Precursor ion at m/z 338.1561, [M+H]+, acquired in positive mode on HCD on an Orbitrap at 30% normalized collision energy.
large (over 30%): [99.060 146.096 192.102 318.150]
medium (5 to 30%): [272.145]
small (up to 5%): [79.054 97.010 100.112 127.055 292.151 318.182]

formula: C18H21F2NO3
smiles: O=C(C1CCC(F)(F)CC1)N1CCC(C(=O)O)(c2ccccc2)C1
